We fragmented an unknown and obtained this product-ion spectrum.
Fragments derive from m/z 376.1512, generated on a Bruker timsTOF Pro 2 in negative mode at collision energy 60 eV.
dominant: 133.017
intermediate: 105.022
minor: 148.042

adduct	[M+HCOO]-
neutral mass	331.1532
precursor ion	C18H22N3O6-
fragments	133.017 C7H3NO2-, 105.022 C6H3NO-
formula	C17H21N3O4
rdbe	9
groups	amide, methoxy, nitrile, benzene ring, pyrrolidine
smiles	O=C(CCCOc1ccc(C#N)cc1OC)N1CCC(C(N)=O)C1
name	1-[4-(4-cyano-2-methoxyphenoxy)butanoyl]pyrrolidine-3-carboxamide
